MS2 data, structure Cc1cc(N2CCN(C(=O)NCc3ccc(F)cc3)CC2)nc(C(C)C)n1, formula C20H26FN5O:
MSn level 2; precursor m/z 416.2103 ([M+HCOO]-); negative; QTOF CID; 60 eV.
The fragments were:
95.030 <3%> 135.093 <5%> 137.108 <2%> 150.104 <100%> 163.123 <3%> 164.120 <16%> 190.136 <3%> 219.162 <10%>
